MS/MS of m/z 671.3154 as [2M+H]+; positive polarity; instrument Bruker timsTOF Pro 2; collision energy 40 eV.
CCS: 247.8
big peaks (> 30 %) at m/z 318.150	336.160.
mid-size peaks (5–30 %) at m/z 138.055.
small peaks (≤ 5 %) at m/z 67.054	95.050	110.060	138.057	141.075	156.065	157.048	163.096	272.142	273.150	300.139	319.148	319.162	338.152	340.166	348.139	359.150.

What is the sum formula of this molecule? C18H22FNO4. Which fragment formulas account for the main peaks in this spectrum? 318.150 C18H21FNO3+, 138.055 C7H8NO2+, 95.050 C6H7O+, 67.054 C5H7+. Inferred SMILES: O=C(NC1CCC(c2cccc(F)c2)C1)C1=CC(O)C(O)C(O)C1.
